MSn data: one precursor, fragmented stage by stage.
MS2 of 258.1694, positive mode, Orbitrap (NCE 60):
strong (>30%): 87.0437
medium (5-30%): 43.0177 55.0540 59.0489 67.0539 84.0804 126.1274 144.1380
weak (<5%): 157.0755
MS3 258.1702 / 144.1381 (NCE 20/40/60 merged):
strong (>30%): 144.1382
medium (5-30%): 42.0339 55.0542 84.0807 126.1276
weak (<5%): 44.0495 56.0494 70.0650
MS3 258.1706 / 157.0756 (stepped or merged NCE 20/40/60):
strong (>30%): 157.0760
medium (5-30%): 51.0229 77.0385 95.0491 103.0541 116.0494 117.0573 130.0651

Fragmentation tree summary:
C13H24NO4+, minus C5H6O3 gives C8H18NO+
Adduct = [M+H]+
Formula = C13H23NO4
Smiles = O1CCOCC1C(=O)N1CCC(CC)(CO)CC1
